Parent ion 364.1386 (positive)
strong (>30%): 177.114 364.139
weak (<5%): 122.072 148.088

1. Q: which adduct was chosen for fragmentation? [M+H]+
2. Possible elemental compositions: C17H16F3N5O (+1.7 ppm), C17H24F3NS2 (+3.0 ppm), C13H25Cl2F2N3O2 (+5.9 ppm), C13H22ClF4N3O2 (-6.5 ppm); 85 CHNOPSFCl formulas within 10 ppm
3. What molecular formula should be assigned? C17H16F3N5O
4. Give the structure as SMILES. FC(F)(F)c1ccc2oc(CN3CCN(c4cnccn4)CC3)nc2c1
5. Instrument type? Bruker timsTOF Pro 2
6. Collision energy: 20 eV
7. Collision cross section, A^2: 187.9
